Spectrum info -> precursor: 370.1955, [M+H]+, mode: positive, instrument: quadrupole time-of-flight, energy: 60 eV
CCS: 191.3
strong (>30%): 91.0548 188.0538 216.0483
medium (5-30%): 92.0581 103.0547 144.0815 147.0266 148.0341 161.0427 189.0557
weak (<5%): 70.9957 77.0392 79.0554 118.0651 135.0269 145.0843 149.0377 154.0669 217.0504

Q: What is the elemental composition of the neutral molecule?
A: C21H27N3OS
Q: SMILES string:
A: Cc1nc(Cc2ccccc2)sc1C(=O)N1CCC2(CCCN2C)CC1
